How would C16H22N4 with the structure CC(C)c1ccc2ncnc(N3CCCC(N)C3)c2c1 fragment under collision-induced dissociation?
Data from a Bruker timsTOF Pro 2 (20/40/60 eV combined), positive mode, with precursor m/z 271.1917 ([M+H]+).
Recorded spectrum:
m/z	интенсивность	отнесение
84.0810	12	C5H10N+
171.0922	10	C11H11N2+
172.0888	22	C10H10N3+
173.0941	15	C10H11N3+
188.1186	51	C11H14N3+
200.1185	10	C12H14N3+
254.1655	20	C16H20N3+
271.1923	100	C16H23N4+
Collision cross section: 166.0
